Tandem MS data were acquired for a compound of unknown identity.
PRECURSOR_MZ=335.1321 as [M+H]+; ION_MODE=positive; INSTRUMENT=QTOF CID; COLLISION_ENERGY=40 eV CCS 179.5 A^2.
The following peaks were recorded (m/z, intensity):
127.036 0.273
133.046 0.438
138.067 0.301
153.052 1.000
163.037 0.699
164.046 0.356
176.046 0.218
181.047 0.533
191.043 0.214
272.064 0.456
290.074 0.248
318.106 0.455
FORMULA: C16H16F2N4O2
SMILES: CCn1cc(NC(=O)C2CC2c2ccc(F)cc2F)c(C(N)=O)n1
